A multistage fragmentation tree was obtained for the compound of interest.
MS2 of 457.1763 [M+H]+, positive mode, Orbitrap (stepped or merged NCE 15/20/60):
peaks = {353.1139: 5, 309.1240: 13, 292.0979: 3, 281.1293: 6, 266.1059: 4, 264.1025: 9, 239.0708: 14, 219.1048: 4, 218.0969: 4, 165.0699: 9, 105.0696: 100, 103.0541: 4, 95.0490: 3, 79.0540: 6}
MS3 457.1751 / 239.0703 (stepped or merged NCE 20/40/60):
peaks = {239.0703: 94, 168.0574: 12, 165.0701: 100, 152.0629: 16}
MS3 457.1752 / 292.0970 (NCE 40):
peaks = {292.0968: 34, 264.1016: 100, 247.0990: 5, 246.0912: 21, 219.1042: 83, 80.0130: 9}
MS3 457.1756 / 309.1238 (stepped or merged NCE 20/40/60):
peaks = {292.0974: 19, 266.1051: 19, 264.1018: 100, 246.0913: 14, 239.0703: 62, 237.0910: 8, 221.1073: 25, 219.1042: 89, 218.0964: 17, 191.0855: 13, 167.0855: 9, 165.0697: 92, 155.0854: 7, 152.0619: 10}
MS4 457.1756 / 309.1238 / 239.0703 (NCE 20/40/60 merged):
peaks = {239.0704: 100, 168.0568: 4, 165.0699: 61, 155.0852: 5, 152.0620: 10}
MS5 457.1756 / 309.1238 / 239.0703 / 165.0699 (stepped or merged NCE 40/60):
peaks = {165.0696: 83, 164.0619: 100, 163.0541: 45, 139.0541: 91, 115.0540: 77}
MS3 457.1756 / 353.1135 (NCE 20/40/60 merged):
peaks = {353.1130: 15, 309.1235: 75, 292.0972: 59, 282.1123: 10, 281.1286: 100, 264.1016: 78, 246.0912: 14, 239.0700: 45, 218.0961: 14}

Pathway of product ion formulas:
C27H25N2O5+, minus C9H11NO2 gives C18H14NO3+
C27H25N2O5+, minus C9H8O2 gives C18H17N2O3+
C27H25N2O5+, minus C8H8 gives C19H17N2O5+
{"formula": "C27H24N2O5", "class": "Benzenoids > Benzene and substituted derivatives > Biphenyls and derivatives", "smiles": "Cc1noc(-c2ccc(-c3ccc(CC(=O)O)cc3)cc2)c1NC(=O)OC(C)c1ccccc1"}
